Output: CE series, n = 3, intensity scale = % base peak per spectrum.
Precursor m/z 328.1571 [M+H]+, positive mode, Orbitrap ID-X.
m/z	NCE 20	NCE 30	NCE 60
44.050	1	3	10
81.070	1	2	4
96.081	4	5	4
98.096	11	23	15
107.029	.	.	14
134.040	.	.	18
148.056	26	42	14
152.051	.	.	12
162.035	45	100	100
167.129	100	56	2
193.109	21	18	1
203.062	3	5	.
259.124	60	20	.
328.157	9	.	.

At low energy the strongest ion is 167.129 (C8H15N4+), but at high energy 162.035 (C9H5FNO+) outgrows it.
Base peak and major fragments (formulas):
259.124 C15H16FN2O+, 193.109 C9H13N4O+, 167.129 C8H15N4+, 162.035 C9H5FNO+, 134.040 C8H5FN+, 98.096 C6H12N+, 44.050 C2H6N+
Composition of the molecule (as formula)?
C17H18FN5O
Output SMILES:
[nH]1c(C(=O)N2CCCC(Cn3ccnn3)C2)cc2cc(F)ccc12
